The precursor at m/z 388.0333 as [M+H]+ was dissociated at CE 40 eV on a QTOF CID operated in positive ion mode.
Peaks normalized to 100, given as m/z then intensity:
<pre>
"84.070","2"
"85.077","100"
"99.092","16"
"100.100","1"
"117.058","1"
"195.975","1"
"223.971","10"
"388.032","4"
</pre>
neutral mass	387.0252
precursor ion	C14H19BrN3O3S+
fragments	223.971 C9H7BrNO+; 99.092 C5H11N2+; 85.077 C4H9N2+
formula	C14H18BrN3O3S
rdbe	7
groups	lactam; secondary amine; sulfonamide; benzene ring; piperazine; aryl bromide
smiles	CC1CN(S(=O)(=O)c2cc3c(cc2Br)CCC(=O)N3)CCN1
